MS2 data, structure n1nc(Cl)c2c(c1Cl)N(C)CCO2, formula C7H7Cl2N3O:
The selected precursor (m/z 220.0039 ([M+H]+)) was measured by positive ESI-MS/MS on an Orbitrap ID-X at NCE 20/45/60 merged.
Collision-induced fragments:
{220.0042/100[C7H8Cl2N3O+]  184.0275/16[C7H7ClN3O+]  42.0338/14[C2H4N+]  178.9776/10[C5H5Cl2N2O+]  93.0445/3  79.0289/3  80.0129/3  56.0494/3[C3H6N+]  175.9779/2[C5H4Cl2N3+]  120.0556/2[C6H6N3+]}
